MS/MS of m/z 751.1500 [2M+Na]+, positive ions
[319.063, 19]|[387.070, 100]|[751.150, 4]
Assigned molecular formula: C16H14F2N4O2S
Deduce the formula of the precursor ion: C32H28F4N8NaO4S2+
Substructures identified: amide, pyrrolidine, thiophene, pyrazole, pyrimidine
Enter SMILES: O=C(c1cnn2c(-c3cccs3)ccnc12)N1CCC(OC(F)F)C1
Instrument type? Bruker timsTOF Pro 2
CE: 20/40/60 eV combined
Collision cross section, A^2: 268.0
